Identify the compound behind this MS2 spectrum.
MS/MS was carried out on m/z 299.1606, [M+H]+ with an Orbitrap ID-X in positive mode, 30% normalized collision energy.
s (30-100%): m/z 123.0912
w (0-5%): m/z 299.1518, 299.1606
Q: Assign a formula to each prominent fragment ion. 123.0912 C7H11N2+. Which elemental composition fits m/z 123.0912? C7H11N2+. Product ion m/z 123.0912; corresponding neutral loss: C8H8N4O. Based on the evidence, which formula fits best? C15H18N6O. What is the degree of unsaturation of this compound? 10. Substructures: pyrazole. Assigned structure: Cc1nn(C)c(C)c1CC(C)c1nc(-c2cnccn2)no1.
